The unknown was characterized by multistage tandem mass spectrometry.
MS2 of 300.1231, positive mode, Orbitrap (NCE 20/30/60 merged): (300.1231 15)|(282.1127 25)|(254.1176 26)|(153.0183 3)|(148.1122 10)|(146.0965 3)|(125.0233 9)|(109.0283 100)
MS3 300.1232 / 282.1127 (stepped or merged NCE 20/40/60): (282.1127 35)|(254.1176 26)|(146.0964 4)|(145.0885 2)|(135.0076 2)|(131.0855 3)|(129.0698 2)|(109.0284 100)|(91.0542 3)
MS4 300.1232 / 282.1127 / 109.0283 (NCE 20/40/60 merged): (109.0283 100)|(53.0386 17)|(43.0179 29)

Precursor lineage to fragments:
C17H18NO4+, minus H2O gives C17H16NO3+, minus C11H11NO gives C6H5O2+
Adduct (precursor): [M+H]+
State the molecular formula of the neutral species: C17H17NO4
Best-matching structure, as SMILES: O=C(O)Cc1occc1C(=O)N1CCc2ccccc2CC1
